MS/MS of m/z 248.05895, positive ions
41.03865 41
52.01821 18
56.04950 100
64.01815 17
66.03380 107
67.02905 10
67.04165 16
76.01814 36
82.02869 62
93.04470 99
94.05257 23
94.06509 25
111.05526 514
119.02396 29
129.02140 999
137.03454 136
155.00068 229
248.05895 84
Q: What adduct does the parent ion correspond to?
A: [M+H]+
Q: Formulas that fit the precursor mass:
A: C12H10ClN3O (+1.8 ppm), C11H10N3O2P (+2.5 ppm), C6H14FNO6S (-3.7 ppm), C10H6FN5O2 (+4.5 ppm); 12 CHNOPSFCl formulas within 5 ppm
Q: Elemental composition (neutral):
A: C12H10ClN3O
Q: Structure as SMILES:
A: O=C(Nc1ccccc1)Nc1ccnc(Cl)c1
Q: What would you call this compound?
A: Forchlorfenuron
Q: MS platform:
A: Orbitrap ID-X, MSn scans merged into one pseudo-MS2
Q: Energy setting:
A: NCE 20/30/40/60 merged
